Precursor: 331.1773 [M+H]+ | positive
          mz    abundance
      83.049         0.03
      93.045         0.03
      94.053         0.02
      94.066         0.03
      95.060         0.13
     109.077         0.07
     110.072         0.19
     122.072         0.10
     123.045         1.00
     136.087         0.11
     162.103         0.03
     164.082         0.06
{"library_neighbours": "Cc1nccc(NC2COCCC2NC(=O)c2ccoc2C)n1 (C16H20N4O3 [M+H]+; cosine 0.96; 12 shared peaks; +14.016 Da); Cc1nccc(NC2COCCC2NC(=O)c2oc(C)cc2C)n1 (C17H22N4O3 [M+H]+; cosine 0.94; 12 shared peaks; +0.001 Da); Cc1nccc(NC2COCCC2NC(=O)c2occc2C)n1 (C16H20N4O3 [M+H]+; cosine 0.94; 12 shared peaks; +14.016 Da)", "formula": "C17H22N4O3", "groups": "amide, furan, pyrimidine", "smiles": "Cc1nccc(NC2COCCC2NC(=O)c2c(C)coc2C)n1", "instrument": "Bruker timsTOF Pro 2", "collision_energy": "60 eV", "ccs": "182.5"}
